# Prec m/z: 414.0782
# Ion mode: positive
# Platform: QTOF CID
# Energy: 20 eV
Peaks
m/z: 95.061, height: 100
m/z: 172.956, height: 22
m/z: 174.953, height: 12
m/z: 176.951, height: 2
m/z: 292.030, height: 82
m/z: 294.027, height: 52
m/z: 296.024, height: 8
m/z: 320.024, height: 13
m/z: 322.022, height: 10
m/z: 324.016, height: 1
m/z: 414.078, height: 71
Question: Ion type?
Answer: [M+H]+
Question: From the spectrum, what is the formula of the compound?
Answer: C21H17Cl2N3O2
Question: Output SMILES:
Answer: O=C(NC(Cc1ccccc1)C(=O)Nc1cccnc1)c1ccc(Cl)cc1Cl
